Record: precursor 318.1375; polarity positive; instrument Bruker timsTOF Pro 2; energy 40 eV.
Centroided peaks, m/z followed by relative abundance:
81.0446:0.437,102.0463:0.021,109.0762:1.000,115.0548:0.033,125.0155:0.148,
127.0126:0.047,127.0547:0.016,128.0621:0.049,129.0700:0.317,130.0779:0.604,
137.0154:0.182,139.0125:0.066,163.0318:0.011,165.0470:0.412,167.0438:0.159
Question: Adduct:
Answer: [M+H]+
Question: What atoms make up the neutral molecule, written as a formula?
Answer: C17H20ClN3O
Question: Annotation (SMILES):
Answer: N(Cc1ccn(CC)n1)C(=O)C1(c2cccc(Cl)c2)CCC1
